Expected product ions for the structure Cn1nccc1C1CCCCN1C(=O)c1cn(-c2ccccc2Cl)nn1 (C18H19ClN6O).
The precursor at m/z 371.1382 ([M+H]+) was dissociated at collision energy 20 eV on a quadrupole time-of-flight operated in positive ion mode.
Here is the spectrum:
149.108/39% [C9H13N2+]
152.027/7%
164.119/11% [C9H14N3+]
166.134/8% [C9H16N3+]
178.006/23%
180.021/11%
192.114/9% [C10H14N3O+]
260.059/10% [C13H11ClN3O+]
274.075/7% [C14H13ClN3O+]
289.086/12% [C14H14ClN4O+]
298.075/32%
326.106/96%
343.132/30%
371.138/100% [C18H20ClN6O+]
Ion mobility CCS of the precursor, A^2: 192.2
